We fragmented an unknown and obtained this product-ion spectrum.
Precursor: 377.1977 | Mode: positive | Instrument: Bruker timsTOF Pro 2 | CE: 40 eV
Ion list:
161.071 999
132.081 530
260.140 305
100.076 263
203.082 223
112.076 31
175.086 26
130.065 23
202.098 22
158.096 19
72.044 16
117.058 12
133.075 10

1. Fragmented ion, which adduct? [M+H]+
2. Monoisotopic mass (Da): 376.1899
3. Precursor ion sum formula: C22H25N4O2+
4. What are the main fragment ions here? 260.140 C14H18N3O2+; 203.082 C11H11N2O2+; 161.071 C9H9N2O+; 132.081 C9H10N+; 112.076 C6H10NO+; 100.076 C5H10NO+
5. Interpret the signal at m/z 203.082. C11H11N2O2+
6. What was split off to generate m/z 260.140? C8H7N
7. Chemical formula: C22H24N4O2
8. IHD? 13
9. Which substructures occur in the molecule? amide; nitrile; benzene ring; pyridine; indole
10. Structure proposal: Cc1[nH]c(=O)c(C#N)c(C)c1CCC(=O)NCCCn1ccc2ccccc21
